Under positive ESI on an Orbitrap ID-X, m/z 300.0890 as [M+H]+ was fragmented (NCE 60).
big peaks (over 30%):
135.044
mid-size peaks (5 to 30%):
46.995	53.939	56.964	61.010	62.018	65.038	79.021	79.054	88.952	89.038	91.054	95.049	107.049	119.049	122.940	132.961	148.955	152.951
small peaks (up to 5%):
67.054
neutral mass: 299.0827
precursor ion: C13H18NO5S+
fragments: 135.044 C8H7O2+; 107.049 C7H7O+; 79.054 C6H7+
diagnostic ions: 91.054 = benzyl/tropylium
formula: C13H17NO5S
rdbe: 6
groups: carboxylic acid; sulfonamide; benzene ring
smiles: C(C1CCCO1)S(=O)(=O)NCc1cccc(C(=O)O)c1
